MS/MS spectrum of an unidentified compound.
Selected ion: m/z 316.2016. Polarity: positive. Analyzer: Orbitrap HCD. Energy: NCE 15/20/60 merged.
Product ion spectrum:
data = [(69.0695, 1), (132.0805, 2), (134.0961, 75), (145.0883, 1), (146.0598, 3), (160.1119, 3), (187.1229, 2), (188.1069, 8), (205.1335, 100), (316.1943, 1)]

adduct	[M+H]+
formula	C18H25N3O2
name	1-CYCLOPENTYL-3-[1-(3,4-DIMETHYLPHENYL)-2-OXOPYRROLIDIN-3-YL]UREA
smiles	Cc1ccc(N2CCC(NC(=O)NC3CCCC3)C2=O)cc1C
